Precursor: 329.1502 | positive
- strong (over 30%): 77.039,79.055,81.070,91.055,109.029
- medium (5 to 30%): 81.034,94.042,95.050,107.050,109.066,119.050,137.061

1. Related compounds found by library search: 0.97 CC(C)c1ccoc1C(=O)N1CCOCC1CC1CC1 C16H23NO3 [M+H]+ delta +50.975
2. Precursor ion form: [M+H]+
3. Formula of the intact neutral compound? C18H20N2O4
4. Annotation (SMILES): CNC(=O)C1CN(C(=O)c2occc2C(C)C)c2ccccc2O1
5. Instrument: Bruker timsTOF Pro 2
6. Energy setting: 60 eV
7. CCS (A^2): 173.0
